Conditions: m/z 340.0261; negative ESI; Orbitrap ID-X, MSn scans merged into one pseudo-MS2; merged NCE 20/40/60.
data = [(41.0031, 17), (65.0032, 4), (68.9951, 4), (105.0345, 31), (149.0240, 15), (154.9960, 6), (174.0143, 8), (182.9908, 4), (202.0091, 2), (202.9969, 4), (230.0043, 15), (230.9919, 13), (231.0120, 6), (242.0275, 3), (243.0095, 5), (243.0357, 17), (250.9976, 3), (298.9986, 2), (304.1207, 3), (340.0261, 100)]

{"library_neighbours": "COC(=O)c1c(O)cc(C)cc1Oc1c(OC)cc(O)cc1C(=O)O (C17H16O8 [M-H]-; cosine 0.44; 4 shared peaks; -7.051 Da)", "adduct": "[M-H]-", "candidate_formulas": "C15H10F3NO3S (+0.1 ppm), C9H9F6NO6 (-0.1 ppm), C20H7NO5 (+2.8 ppm), C10H14ClFN3O5P (-2.9 ppm); 56 CHNOPSFCl formulas within 5 ppm", "formula": "C15H10F3NO3S", "rdbe": "10", "smiles": "Cc1cc(O)cc2oc(C(F)(F)F)c(-c3csc(C)n3)c(=O)c12"}
